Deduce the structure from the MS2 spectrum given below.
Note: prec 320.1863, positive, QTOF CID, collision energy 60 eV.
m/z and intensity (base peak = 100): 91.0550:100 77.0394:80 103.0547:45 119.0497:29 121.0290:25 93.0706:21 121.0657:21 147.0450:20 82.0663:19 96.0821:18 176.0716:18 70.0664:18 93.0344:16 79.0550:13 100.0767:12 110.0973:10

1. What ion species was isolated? [M+H]+
2. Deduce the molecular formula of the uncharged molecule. C18H25NO4
3. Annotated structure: C1C(C2CCC2)COCCN1CCOc1cccc(C(=O)O)c1
